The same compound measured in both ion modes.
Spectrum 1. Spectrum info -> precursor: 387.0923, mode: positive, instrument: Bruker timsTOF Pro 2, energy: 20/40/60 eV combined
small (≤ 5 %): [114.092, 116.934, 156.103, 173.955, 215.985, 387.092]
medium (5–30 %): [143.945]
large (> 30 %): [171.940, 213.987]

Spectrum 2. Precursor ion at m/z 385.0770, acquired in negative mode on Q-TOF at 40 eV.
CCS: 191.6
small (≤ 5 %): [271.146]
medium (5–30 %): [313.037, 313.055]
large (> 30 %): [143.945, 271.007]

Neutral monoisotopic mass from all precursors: 386.0850 from 387.0923 as [M+H]+; 386.0843 from 385.0770 as [M-H]-.
- Write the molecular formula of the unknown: C16H23BrN2O4
- MS2 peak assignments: from the [M+H]+ precursor, 213.987 C8H9BrNO+; 171.940 C5H3BrNO+; 143.945 C4H3BrN+
- Can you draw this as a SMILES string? CC(C)n1cc(Br)cc1C(=O)N(CCC(=O)O)C1CCOCC1
- What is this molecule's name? 3-{1-[4-bromo-1-(propan-2-yl)-1H-pyrrol-2-yl]-N-(oxan-4-yl)formamido}propanoic acid
